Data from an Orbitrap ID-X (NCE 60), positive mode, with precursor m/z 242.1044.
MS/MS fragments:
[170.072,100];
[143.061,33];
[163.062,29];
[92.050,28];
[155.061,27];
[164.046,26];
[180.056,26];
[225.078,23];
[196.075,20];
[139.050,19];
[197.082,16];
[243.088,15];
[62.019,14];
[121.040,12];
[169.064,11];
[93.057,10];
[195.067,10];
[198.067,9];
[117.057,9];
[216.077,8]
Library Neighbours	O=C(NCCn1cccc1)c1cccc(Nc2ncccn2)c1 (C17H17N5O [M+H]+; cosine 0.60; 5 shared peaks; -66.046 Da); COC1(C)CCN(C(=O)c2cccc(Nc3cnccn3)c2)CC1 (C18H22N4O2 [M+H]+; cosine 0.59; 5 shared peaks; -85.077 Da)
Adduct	[M+H]+
Neutral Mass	241.0964
Formula	C12H11N5O
Fragments	225.078 C12H9N4O+, 197.082 C11H9N4+, 196.075 C11H8N4+, 163.062 C7H7N4O+, 92.050 C6H6N+
Rdbe	10
Smiles	Nc1nc(=O)c2[nH]cc(Cc3cccnc3)c2[nH]1
